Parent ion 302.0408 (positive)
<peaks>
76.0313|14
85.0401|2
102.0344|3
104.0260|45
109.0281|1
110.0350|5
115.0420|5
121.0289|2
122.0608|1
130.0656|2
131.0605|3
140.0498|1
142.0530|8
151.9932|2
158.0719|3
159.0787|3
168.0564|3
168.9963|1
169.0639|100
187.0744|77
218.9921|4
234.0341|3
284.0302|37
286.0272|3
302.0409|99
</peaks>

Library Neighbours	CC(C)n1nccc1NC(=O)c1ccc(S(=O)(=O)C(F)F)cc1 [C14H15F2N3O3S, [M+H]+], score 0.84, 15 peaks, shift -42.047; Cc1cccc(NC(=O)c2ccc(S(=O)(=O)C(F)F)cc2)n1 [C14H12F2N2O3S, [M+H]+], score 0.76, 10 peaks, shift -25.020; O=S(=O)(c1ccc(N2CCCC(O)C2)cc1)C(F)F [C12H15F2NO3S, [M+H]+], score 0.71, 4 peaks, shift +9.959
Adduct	[M+H]+
Neutral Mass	301.0333
Formula	C11H9F2N3O3S
Fragments	284.0302 C11H8F2N3O2S+; 218.9921 C8H5F2O3S+; 187.0744 C10H9N3O+; 159.0787 C9H9N3+; 110.0350 C4H4N3O+
Smiles	O=C(Nc1cc[nH]n1)c1ccc(S(=O)(=O)C(F)F)cc1
Name	4-difluoromethanesulfonyl-N-(1H-pyrazol-3-yl)benzamide
Instrument	Bruker timsTOF Pro 2
Collision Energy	20/40/60 eV combined
Ccs	171.3
